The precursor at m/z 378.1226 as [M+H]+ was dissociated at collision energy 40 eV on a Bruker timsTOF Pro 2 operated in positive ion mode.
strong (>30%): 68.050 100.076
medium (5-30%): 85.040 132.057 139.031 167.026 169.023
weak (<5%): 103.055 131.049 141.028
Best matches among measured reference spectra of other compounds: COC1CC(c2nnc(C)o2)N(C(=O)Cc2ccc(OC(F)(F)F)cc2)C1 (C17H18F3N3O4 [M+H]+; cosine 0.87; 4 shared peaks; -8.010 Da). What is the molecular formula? C18H20ClN3O4. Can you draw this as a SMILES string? COC1CC(c2nnc(C)o2)N(C(=O)C2COc3ccc(Cl)cc3C2)C1.
